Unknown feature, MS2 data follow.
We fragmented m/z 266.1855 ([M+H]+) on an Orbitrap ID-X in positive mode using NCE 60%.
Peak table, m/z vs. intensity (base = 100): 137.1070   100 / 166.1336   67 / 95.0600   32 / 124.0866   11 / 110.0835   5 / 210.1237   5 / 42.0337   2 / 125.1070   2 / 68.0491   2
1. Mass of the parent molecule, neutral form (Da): 265.1790
2. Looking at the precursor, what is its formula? C14H24N3O2+
3. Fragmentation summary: 166.1336 C9H16N3+, 137.1070 C8H13N2+, 124.0866 C6H10N3+, 110.0835 C6H10N2+, 95.0600 C5H7N2+
4. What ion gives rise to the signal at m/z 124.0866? C6H10N3+
5. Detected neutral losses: C5H8O2 (a Boc group, as isobutene + CO2) to 166.1336
6. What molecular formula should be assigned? C14H23N3O2
7. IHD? 5
8. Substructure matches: carbamate, pyrazole
9. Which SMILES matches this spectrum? CC(C)c1n[nH]c2c1CN(C(=O)OC(C)(C)C)CC2
